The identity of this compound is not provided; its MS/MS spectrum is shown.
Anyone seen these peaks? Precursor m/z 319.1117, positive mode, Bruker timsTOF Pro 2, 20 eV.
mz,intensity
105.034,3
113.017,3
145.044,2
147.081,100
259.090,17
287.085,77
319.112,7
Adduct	[M+H]+
Formula	C16H18N2O3S
Name	N-[4-(methoxymethyl)-1,3-thiazol-2-yl]-2-phenyloxolane-2-carboxamide
Smiles	C(OC)c1csc(NC(=O)C2(c3ccccc3)CCCO2)n1
